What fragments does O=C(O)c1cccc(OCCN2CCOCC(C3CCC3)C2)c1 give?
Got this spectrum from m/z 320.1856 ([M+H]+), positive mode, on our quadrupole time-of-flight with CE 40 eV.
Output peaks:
strong (>30%): 176.0712 [C10H10NO2+] 190.0869 [C11H12NO2+] 238.1079 [C12H16NO4+]
medium (5-30%): 70.0661 [C4H8N+] 93.0706 [C7H9+] 100.0765 [C5H10NO+] 121.0655 [C8H9O+] 147.0447 [C9H7O2+] 182.1545 [C11H20NO+] 208.0975 [C11H14NO3+] 222.1130 [C12H16NO3+] 320.1858 [C18H26NO4+]
CCS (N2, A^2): 177.7
